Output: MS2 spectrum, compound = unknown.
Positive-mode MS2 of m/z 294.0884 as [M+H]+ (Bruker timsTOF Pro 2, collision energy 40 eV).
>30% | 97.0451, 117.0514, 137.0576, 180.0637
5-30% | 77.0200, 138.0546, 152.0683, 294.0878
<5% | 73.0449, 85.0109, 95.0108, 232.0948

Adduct [M+H]+ -> M = 294.0884 - 1.0073 = 293.0811 Da
Elemental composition C11H14F3N3OS (+0.5 ppm, RDBE 5), picked from 42 formulas within 10 ppm.
Given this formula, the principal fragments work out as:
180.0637 C7H9F3NO+, loss of C4H6N2S
152.0683 C6H9F3N+, loss of C5H6N2OS
138.0546 C5H7F3N+, loss of C6H8N2OS
137.0576 C6H8F3+, loss of C5H7N3OS
117.0514 C6H7F2+, loss of C5H8FN3OS
97.0451 C6H6F+, loss of C5H9F2N3OS
77.0200 C3H3F2+, loss of C8H12FN3OS
Observed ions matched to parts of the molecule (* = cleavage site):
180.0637 *C(=O)N1CCCC(C(F)(F)F)C1
152.0683 *N1CCCC(C(F)(F)F)C1
137.0576 *CCCC(C*)C(F)(F)F
Spectrum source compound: CCc1nnsc1C(=O)N1CCCC(C(F)(F)F)C1, C11H14F3N3OS.
